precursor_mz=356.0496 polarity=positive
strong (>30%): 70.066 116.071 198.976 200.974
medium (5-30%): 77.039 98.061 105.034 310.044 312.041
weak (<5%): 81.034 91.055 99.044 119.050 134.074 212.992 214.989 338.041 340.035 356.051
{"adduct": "[M+H]+", "neutral_mass": "355.0419", "formula": "C15H18BrNO4", "precursor_ion": "C15H19BrNO4+", "neutral_losses": "CH2O2 (formic acid (or H2O + CO)) to 310.044", "smiles": "COc1ccc(CCC(=O)NC2(C(=O)O)CCC2)cc1Br", "instrument": "Bruker timsTOF Pro 2", "collision_energy": "20/40/60 eV combined", "ccs": "167.7"}
